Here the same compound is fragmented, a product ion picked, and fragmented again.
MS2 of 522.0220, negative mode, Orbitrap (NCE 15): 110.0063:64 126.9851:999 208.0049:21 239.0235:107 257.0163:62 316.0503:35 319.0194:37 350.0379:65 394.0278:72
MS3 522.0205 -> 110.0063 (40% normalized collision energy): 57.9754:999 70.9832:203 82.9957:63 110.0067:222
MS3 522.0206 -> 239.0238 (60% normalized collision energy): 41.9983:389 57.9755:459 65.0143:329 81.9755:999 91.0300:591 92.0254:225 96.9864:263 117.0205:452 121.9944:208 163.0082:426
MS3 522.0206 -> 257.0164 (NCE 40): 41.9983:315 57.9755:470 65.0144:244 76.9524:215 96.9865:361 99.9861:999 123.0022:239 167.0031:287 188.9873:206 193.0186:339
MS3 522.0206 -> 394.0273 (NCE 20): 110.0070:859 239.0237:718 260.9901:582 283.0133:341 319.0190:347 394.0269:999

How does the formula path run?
C19H16N5O7S3- -(C14H12N4O7S2)-> C5H4NS-
C19H16N5O7S3- -(C5H4O2S)-> C14H12N5O5S2-
1. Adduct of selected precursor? [M-H]-
2. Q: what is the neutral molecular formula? C19H17N5O7S3
3. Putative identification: Ceftiofur
4. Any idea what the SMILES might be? CON=C(C(=O)NC1C(=O)N2C(C(=O)O)=C(CSC(=O)c3ccco3)CSC12)c1csc(N)n1
